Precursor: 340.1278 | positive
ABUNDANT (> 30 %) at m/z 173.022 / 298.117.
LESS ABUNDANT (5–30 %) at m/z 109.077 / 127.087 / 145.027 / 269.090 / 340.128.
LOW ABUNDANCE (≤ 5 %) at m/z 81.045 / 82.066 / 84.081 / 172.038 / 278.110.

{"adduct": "[M+H]+", "formula": "C16H16F3N3O2", "groups": "amide, benzene ring, piperidine, aryl fluoride", "smiles": "CC(=O)N1CCCC(c2noc(-c3ccc(F)c(C(F)F)c3)n2)C1", "instrument": "Bruker timsTOF Pro 2", "collision_energy": "stepped 20/40/60 eV", "ccs": "174.6"}
